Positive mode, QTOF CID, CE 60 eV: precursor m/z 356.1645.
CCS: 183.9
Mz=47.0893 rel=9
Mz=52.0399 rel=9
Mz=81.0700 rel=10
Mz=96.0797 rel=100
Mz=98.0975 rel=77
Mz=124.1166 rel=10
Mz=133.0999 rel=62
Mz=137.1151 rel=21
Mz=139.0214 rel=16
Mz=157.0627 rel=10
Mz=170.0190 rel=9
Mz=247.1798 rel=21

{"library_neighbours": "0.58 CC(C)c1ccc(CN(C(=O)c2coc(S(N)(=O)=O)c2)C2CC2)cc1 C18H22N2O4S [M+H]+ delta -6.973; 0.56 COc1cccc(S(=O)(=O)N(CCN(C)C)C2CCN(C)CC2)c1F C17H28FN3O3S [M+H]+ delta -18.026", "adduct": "[M+H]+", "formula": "C16H25N3O4S", "fragments": "139.0214 C7H7OS+, 98.0975 C6H12N+, 96.0797 C6H10N+", "groups": "amide; methoxy; thioether; piperidine", "name": "2-{[2-(3-methoxy-4-methylpiperidin-1-yl)-2-oxoethyl]sulfanyl}-N-(5-methyl-1,2-oxazol-3-yl)propanamide", "smiles": "COC1CN(C(=O)CSC(C)C(=O)Nc2cc(C)on2)CCC1C"}
